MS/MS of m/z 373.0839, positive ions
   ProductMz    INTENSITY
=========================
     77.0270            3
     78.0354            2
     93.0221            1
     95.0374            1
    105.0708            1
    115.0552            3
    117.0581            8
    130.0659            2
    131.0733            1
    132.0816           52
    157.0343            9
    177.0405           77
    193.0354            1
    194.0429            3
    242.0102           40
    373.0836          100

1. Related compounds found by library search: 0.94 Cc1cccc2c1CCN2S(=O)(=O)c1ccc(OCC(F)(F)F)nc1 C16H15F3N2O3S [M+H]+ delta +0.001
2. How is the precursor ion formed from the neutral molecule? [M+H]+
3. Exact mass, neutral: 372.0755
4. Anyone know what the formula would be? C16H15F3N2O3S
5. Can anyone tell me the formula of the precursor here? C16H16F3N2O3S+
6. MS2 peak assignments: 242.0102 C7H7F3NO3S+
7. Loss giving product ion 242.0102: C9H9N
8. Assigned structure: O=S(=O)(c1ccc(OCC(F)(F)F)nc1)N1CCCc2ccccc21
9. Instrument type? Bruker timsTOF Pro 2
10. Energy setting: 20/40/60 eV combined
11. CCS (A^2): 178.5
